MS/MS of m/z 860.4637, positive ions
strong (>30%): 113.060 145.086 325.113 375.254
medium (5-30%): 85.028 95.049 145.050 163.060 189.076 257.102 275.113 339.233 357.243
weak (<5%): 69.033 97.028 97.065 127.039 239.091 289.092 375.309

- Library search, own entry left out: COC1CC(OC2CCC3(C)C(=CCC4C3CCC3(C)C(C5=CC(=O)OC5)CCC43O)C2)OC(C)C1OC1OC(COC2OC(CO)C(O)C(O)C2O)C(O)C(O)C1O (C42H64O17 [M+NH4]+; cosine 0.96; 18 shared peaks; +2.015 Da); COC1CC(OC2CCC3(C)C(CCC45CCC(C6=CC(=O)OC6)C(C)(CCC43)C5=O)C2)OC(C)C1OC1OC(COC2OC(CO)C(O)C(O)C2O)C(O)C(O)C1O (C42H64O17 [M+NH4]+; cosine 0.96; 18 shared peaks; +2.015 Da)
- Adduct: [M+NH4]+
- Molecular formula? C42H66O17
- Which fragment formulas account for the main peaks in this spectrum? 375.254 C23H35O4+, 357.243 C23H33O3+, 325.113 C12H21O10+, 145.086 C7H13O3+, 113.060 C6H9O2+
- What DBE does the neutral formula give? 10
- Library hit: Echujin
- Please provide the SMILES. COC1CC(OC2CCC3(C)C(CCC4C3CCC3(C)C(C5=CC(=O)OC5)CCC43O)C2)OC(C)C1OC1OC(COC2OC(CO)C(O)C(O)C2O)C(O)C(O)C1O
- Which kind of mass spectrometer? Orbitrap ID-X
- Energy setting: 20% (normalized)
